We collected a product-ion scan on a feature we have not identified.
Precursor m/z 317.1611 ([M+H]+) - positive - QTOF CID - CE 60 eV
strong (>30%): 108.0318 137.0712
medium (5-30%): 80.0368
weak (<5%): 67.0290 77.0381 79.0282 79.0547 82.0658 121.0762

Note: [M+H]+ assumed; M = 317.1611 - 1.0073 = 316.1538 Da.
A 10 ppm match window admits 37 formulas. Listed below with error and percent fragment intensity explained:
C16H20N4O3 +0.9 ppm, 100%
C9H20N10OS -1.3 ppm, 100%
C14H17FN8 -6.9 ppm, 100%
C12H16N10O +9.4 ppm, 100%
Peak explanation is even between C16H20N4O3 and C14H17FN8. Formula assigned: C16H20N4O3 (+0.9 ppm, RDBE 9).
Annotated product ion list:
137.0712 C7H9N2O+, loss of C9H12N2O2
108.0318 C5H4N2O+, loss of C11H17N2O2
80.0368 C4H4N2+, loss of C12H17N2O3
67.0290 C3H3N2+, loss of C13H18N2O3
Substructures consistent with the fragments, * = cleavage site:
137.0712 *C(=O)c1cc(CCC)n[nH]1
108.0318 *Cc1cc(C(*)=O)[nH]n1
80.0368 *Cc1cc(*)[nH]n1
67.0290 *c1cc(*)[nH]n1
The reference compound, CCCc1cc(C(=O)Nc2ccc(NC(=O)COC)cc2)[nH]n1, has the formula C16H20N4O3.
